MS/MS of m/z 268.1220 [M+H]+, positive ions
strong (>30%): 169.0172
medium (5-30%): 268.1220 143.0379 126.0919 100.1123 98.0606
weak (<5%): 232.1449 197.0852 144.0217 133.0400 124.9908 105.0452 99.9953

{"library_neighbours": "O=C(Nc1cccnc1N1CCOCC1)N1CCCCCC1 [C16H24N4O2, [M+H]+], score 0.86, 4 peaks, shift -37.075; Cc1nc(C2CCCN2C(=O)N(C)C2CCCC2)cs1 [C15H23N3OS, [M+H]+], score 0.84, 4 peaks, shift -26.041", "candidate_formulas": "C13H18ClN3O (+3.3 ppm), C11H22FNOS2 (+7.6 ppm), C10H22ClN3OS (-9.3 ppm); 17 CHNOPSFCl formulas within 10 ppm", "formula": "C13H18ClN3O", "precursor_ion": "C13H19ClN3O+", "groups": "urea; pyridine; aryl chloride", "smiles": "CC(=C)CN(CC)C(=O)Nc1ccnc(C)c1Cl", "instrument": "Bruker timsTOF Pro 2", "collision_energy": "20/40/60 eV combined", "ccs": "159.8"}
